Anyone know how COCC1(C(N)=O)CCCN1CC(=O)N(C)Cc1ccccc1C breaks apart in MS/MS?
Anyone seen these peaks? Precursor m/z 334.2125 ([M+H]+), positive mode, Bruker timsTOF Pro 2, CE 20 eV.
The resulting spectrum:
114.0919 10 C6H12NO+
136.1130 4 C9H14N+
171.1137 30 C8H15N2O2+
289.1918 100 C17H25N2O2+
302.1862 5 C17H24N3O2+
334.2125 26 C18H28N3O3+
